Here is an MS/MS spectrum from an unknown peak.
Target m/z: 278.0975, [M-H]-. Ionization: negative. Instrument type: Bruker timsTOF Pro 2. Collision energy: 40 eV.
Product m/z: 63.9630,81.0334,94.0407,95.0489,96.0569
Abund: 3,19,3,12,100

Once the [M-H]- adduct is accounted for, M = 278.0975 + 1.0073 = 279.1048 Da.
Formula: C13H17N3O2S, +2.3 ppm, RDBE 7 (one of 24 candidates at 10 ppm).
My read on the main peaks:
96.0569 C4H6N3-, loss of C9H10O2S
94.0407 C4H4N3-, loss of C9H12O2S
63.9630 O2S-, loss of C13H16N3
Portions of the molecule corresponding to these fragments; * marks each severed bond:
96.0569 *Nc1ccnn1C
94.0407 *Nc1ccnn1C
Structure: CC(CS(=O)(=O)Nc1ccnn1C)c1ccccc1 (C13H17N3O2S).
